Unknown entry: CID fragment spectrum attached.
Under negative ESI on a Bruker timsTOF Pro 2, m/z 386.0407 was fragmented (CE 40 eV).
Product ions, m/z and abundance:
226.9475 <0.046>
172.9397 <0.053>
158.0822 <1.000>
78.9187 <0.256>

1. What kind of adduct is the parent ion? [M-H]-
2. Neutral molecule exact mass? 387.0481
3. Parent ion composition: C16H18BrFNO4-
4. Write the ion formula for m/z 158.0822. C7H12NO3-
5. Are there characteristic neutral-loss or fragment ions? 78.9187 = bromide
6. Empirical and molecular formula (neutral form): C16H19BrFNO4
7. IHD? 7
8. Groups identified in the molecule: carboxylic acid; amide; benzene ring; aryl fluoride; aryl bromide
9. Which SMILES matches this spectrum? O=C(O)CN(C(=O)CCc1ccc(Br)cc1F)C1CCOCC1
